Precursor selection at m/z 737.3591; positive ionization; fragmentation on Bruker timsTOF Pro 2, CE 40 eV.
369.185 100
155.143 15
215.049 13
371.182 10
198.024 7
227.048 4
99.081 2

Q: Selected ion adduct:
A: [2M+H]+
Q: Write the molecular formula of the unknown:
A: C18H28N2O4S
Q: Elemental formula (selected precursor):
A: C36H57N4O8S2+
Q: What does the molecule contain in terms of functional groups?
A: amide, sulfonamide, benzene ring
Q: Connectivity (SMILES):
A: Cc1ccc(C(=O)NCC2CCCOC2C(C)(C)C)cc1S(N)(=O)=O
